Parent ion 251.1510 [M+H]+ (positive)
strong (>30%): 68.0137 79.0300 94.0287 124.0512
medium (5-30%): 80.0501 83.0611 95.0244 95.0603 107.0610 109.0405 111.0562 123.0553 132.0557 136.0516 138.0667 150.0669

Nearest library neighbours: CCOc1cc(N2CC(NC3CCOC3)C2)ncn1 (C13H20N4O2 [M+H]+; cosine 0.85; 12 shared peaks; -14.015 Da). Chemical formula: C12H18N4O2. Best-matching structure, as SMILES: CCOc1cc(N2CC(NC3COC3)C2)ncn1. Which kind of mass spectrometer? Bruker timsTOF Pro 2. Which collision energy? 60 eV. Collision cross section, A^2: 163.0.
